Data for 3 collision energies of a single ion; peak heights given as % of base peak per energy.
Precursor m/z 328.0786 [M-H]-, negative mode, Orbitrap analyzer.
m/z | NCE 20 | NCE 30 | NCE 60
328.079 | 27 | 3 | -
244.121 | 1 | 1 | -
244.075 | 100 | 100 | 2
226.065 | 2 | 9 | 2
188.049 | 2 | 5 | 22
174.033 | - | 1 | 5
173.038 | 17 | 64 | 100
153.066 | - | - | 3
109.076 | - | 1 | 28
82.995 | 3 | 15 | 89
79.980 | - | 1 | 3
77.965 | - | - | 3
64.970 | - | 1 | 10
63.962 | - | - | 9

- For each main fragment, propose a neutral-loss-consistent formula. 244.075 C9H14N3O3S-, 82.995 C4H3S-, 64.970 HO2S-
- Provide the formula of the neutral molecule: C13H19N3O3S2
- Which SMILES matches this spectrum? Cc1nn(C)c(C)c1S(=O)(=O)NCC(C)(O)c1cccs1
